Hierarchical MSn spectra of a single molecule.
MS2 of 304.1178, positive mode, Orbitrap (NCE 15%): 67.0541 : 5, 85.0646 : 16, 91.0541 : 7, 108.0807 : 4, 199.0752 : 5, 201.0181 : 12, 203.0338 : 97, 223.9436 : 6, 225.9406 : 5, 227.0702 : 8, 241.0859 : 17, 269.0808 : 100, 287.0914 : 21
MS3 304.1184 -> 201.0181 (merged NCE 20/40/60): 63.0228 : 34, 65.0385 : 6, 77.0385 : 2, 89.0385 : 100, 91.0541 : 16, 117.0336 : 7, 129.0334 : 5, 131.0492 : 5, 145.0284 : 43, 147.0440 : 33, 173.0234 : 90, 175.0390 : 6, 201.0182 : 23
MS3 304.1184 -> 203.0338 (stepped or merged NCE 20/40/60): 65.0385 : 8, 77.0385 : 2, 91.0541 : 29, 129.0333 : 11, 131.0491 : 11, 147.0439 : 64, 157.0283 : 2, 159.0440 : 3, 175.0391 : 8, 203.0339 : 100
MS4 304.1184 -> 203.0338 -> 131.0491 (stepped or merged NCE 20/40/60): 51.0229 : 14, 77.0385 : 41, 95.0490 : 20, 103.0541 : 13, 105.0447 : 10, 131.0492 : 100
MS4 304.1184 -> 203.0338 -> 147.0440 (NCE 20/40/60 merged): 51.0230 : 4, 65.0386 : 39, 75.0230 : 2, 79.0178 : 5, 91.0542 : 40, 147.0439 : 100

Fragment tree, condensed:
C16H18NO5+ -(C5H13NO)-> C11H5O4+
C16H18NO5+ -(C5H11NO)-> C11H7O4+ -(C2O2)-> C9H7O2+
ADDUCT	[M+NH4]+
FORMULA	C16H14O5
NP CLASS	Shikimates and Phenylpropanoids > Coumarins > Furocoumarins
NAME	Heraclenin
SMILES	CC1(C)OC1COc1c2occc2cc2ccc(=O)oc12
REPORTED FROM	Prangos uloptera, Ammi majus, among others
